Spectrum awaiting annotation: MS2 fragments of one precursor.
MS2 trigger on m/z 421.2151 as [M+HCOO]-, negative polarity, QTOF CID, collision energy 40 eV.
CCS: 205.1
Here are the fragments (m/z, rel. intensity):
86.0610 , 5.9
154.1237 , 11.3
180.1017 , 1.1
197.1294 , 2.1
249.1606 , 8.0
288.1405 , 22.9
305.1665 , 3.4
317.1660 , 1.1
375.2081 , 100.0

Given [M+HCOO]-, one obtains M = 421.2151 - 44.9982 = 376.2169 Da.
formula_candidates=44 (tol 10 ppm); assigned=C21H29FN2O3; error=+1.8 ppm; rdbe=8
Going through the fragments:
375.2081 C21H28FN2O3-, loss of formic acid from the adduct (CH2O2)
305.1665 C17H22FN2O2-, loss of C5H8O3
288.1405 C17H19FNO2-, loss of C5H11NO3
249.1606 C14H21N2O2-, loss of C8H9FO3
154.1237 C9H16NO-, loss of C13H14FNO4
86.0610 C4H8NO-, loss of C18H22FNO4
For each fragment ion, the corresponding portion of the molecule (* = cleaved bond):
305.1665 *N1CCC(C(=O)NC2(c3cccc(F)c3)CCOCC2)CC1
288.1405 *CCC(CC*)C(=O)NC1(c2cccc(F)c2)CCOCC1
154.1237 *C1CCN(C(=O)C(C)C)CC1
86.0610 *N(*)C(=O)C(C)C
The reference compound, N(C(=O)C1CCN(C(=O)C(C)C)CC1)C1(c2cccc(F)c2)CCOCC1, has the formula C21H29FN2O3.
